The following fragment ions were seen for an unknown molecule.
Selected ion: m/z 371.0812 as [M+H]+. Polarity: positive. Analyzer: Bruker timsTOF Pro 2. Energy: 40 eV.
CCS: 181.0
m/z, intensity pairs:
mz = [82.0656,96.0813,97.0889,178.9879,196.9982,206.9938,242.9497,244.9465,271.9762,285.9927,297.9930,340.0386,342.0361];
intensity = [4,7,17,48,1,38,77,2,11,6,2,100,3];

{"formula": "C14H18ClF3N2O2S", "name": "({1-[4-chloro-3-(trifluoromethyl)benzenesulfonyl]piperidin-4-yl}methyl)(methyl)amine", "smiles": "CNCC1CCN(S(=O)(=O)c2ccc(Cl)c(C(F)(F)F)c2)CC1"}
